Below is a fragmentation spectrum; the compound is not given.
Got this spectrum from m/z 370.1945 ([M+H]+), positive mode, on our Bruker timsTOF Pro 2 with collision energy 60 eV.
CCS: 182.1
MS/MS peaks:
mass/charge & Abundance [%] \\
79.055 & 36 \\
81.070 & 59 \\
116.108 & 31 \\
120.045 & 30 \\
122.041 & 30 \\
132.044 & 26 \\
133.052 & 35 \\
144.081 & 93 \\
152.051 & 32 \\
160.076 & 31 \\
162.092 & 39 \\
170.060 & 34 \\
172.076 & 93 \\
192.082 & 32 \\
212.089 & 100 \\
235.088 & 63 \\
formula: C18H25F2N3O3
smiles: CC1CCN(C(=O)NC2CCN(c3ccccc3OC(F)F)C2)C1CO
